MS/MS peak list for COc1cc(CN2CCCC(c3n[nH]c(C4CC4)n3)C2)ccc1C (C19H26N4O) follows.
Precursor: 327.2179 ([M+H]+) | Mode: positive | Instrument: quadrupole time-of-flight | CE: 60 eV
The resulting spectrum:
135.0810[100] "C9H11O+";120.0575[58] "C6H6N3+";105.0705[51] "C8H9+";103.0549[49] "C8H7+";92.0624[26] "C7H8+";91.0551[53] "C7H7+";79.0550[30] "C6H7+";77.0394[57] "C6H5+"
